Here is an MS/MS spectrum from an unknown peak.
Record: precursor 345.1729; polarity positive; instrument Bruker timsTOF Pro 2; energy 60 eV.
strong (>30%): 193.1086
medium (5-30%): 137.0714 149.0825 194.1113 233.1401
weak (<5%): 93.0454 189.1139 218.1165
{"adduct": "[M+H]+", "neutral_mass": "344.1649", "fragments": "233.1401 C12H17N4O+, 193.1086 C9H13N4O+, 149.0825 C7H9N4+", "formula": "C18H21FN4O2", "groups": "aniline nitrogen, benzene ring, morpholine, pyrrolidine, pyrimidine, aryl fluoride", "smiles": "Fc1cccc(OC2CCN(c3cc(N4CCOCC4)ncn3)C2)c1"}
